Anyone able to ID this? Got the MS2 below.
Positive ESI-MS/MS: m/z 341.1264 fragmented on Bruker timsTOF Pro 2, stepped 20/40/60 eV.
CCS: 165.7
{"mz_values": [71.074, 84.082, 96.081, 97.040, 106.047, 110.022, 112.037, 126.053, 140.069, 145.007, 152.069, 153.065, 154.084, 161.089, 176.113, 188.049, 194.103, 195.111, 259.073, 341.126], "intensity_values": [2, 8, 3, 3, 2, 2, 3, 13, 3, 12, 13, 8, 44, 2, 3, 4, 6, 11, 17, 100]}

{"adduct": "[M+H]+", "fragments": "259.073 C8H14F3N2O2S+, 154.084 C6H11F3N+, 126.053 C4H7F3N+", "formula": "C12H19F3N4O2S", "smiles": "CC1CN(CC(F)(F)F)CCN(S(=O)(=O)c2ccnn2C)C1", "name": "6-methyl-1-[(1-methyl-1H-pyrazol-5-yl)sulfonyl]-4-(2,2,2-trifluoroethyl)-1,4-diazepane"}
